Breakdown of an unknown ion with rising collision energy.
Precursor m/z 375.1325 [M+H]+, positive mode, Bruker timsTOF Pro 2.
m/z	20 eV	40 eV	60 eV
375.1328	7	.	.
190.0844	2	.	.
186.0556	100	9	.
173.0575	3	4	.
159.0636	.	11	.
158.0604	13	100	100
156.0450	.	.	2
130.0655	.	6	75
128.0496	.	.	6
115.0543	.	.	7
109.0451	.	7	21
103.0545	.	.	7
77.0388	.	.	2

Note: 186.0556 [C11H8NO2+] is the top peak at low CE, replaced by 158.0604 [C10H8NO+] once the energy is high.
fragments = 186.0556 C11H8NO2+; 158.0604 C10H8NO+; 130.0655 C9H8N+
formula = C20H17F3N2O2
smiles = O=C(Cc1cc2ccccc2[nH]c1=O)NC(CC(F)(F)F)c1ccccc1
